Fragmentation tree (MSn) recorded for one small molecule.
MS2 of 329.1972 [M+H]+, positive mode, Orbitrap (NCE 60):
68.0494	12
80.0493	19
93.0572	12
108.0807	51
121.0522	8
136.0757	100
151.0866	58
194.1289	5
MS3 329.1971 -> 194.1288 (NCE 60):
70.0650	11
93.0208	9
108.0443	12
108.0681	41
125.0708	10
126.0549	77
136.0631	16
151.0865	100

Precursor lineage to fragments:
C18H25N4O2+ -(C8H9NO)-> C10H16N3O+
Q: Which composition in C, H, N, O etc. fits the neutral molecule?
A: C18H24N4O2
Q: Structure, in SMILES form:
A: COc1ccnc(N2CCN(C(=O)c3cc[nH]c3C(C)C)CC2)c1
